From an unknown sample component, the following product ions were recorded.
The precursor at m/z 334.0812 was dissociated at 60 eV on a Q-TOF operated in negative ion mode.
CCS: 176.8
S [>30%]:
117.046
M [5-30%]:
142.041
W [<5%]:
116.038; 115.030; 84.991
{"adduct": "[M-H]-", "formula": "C16H12F3N3O2", "groups": "amide, benzene ring, pyridine, trifluoromethyl", "name": "N-{[2-(trifluoromethoxy)phenyl]methyl}-1H-pyrrolo[2,3-b]pyridine-3-carboxamide", "smiles": "O=C(NCc1ccccc1OC(F)(F)F)c1c[nH]c2ncccc12"}
